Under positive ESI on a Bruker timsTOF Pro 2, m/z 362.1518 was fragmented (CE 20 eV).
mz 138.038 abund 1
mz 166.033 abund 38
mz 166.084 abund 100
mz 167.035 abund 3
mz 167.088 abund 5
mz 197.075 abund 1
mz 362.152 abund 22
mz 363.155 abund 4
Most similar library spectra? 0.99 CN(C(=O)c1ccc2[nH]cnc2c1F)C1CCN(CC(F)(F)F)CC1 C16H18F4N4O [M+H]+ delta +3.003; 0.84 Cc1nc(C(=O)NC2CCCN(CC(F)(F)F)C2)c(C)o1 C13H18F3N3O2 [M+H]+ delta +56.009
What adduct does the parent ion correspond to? [M+H]+
Possible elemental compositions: C16H22F3N3OS (+2.6 ppm), C18H23N3O3S (-4.1 ppm), C18H23ClF3NO (+6.9 ppm), C17H28ClNO3S (-9.2 ppm); 78 CHNOPSFCl formulas within 10 ppm
Which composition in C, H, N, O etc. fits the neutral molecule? C16H22F3N3OS
Peak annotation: 166.084 C7H11F3N+, 166.033 C8H8NOS+
Q: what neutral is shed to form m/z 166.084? C9H12N2OS
Detected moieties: amide; tertiary amine; thioether; pyridine; piperidine; trifluoromethyl
What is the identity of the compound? N-methyl-3-[(methylsulfanyl)methyl]-N-[1-(2,2,2-trifluoroethyl)piperidin-4-yl]pyridine-2-carboxamide
Molecular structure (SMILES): CSCc1cccnc1C(=O)N(C)C1CCN(CC(F)(F)F)CC1
